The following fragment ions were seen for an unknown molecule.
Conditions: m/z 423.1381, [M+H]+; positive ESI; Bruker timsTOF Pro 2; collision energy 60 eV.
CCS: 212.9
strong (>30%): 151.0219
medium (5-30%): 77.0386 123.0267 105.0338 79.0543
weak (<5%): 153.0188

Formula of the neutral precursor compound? C23H22N2O4S. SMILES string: COc1cc(NC(=O)c2cc3c(s2)CCC3)c(OC)cc1NC(=O)c1ccccc1.
